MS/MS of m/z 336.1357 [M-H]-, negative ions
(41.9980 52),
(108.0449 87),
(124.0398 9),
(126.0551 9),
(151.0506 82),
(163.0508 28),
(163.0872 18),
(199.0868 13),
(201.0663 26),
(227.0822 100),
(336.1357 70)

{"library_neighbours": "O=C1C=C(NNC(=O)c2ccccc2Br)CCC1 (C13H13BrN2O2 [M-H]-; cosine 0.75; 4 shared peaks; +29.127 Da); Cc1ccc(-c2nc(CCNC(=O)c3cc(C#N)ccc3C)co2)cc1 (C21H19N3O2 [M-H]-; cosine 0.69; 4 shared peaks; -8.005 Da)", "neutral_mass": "337.1426", "formula": "C19H19N3O3", "fragments": "227.0822 C13H11N2O2-; 163.0508 C8H7N2O2-; 151.0506 C7H7N2O2-; 108.0449 C6H6NO-; 41.9980 CNO-", "smiles": "Cc1ccc(-c2nc(CCNC(=O)c3ccc(=O)n(C)c3)co2)cc1", "instrument": "Orbitrap ID-X", "collision_energy": "NCE 30%"}
